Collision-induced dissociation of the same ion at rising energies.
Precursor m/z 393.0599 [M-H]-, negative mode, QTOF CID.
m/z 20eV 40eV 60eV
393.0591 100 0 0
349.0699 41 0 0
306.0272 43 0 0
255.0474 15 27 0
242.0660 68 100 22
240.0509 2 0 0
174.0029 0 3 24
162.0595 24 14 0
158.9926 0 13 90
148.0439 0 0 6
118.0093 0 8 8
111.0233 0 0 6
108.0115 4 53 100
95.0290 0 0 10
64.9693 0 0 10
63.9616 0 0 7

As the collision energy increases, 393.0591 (C14H18FN2O6S2-) gives way to 108.0115 (C2H6NO2S-) as the dominant ion.
Question: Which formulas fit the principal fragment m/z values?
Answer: 349.0699 C13H18FN2O4S2-; 306.0272 C11H13FNO4S2-; 255.0474 C7H15N2O4S2-; 242.0660 C11H13FNO2S-; 174.0029 C6H5FNO2S-; 162.0595 C6H12NO2S-; 158.9926 C6H4FO2S-; 108.0115 C2H6NO2S-
Question: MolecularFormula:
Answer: C14H19FN2O6S2
Question: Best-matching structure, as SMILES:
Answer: CN(C)S(=O)(=O)C1CCCN(S(=O)(=O)c2cc(F)cc(C(=O)O)c2)C1
